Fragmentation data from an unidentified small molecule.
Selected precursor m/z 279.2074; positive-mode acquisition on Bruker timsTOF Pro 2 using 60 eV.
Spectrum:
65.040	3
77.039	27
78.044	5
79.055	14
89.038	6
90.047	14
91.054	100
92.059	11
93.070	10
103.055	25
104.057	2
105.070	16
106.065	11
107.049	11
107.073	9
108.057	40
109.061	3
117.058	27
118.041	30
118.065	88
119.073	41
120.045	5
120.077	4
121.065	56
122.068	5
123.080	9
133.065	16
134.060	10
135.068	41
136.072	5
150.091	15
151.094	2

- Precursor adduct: [M+H]+
- Neutral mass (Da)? 278.1994
- What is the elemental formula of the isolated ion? C16H27N2O2+
- Major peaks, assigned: 121.065 C8H9O+; 119.073 C8H9N+; 118.065 C8H8N+; 118.041 C8H6O+; 108.057 C7H8O+; 103.055 C8H7+; 91.054 C7H7+; 77.039 C6H5+
- m/z 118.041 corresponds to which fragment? C8H6O+
- Which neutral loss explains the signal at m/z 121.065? C8H18N2O
- Can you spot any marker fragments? 91.054 = benzyl/tropylium, 77.039 = phenyl
- Which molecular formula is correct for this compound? C16H26N2O2
- How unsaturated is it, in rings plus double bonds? 5
- How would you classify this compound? Benzenoids > Phenol ethers
- Identify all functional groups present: amide, methoxy, tertiary amine, benzene ring
- What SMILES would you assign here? CCCCC(=O)NCC(c1ccccc1OC)N(C)C
